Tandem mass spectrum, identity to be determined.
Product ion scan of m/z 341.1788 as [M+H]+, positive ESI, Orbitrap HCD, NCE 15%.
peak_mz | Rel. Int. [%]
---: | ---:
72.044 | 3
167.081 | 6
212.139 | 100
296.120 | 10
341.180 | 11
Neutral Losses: C2H7N (dimethylamine or ethylamine) to 296.120
Formula: C16H22F2N4O2
Smiles: CN(C)C(=O)N1CCC(CNC(=O)Nc2c(F)cccc2F)CC1
